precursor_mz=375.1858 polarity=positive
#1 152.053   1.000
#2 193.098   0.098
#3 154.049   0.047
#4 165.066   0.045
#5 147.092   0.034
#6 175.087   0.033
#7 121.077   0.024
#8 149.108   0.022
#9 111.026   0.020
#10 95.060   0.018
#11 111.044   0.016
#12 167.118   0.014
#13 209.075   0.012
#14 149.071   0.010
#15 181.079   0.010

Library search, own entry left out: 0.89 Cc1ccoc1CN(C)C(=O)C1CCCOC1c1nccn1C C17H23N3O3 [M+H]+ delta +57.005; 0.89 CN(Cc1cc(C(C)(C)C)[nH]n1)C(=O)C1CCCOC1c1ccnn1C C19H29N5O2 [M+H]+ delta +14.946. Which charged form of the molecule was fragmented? [M+H]+. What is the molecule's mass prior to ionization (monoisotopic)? 374.1776. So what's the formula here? C19H26N4O2S. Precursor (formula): C19H27N4O2S+. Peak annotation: 193.098 C10H13N2O2+; 165.066 C8H9N2O2+; 152.053 C8H10NS+. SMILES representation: CN(Cc1nc2c(s1)CCCC2)C(=O)C1CCCOC1c1ccnn1C. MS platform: Bruker timsTOF Pro 2. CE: 40 eV. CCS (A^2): 182.4.
